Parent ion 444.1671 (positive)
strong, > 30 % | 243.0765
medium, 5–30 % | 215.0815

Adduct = [M+H]+
Candidate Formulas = C18H26ClF4N3O3 (-0.1 ppm), C21H30FNO4S2 (-0.5 ppm), C24H21N5O4 (+1.1 ppm), C22H26N3O5P (-2.7 ppm), C17H23F6N5S (+4.5 ppm); 99 CHNOPSFCl formulas within 5 ppm
Formula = C24H21N5O4
Smiles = COc1ccccc1-c1ccc(=O)n(CC(=O)Nc2ccccc2-c2ccc(=O)n(C)n2)n1
Instrument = Orbitrap ID-X
Collision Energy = NCE 15
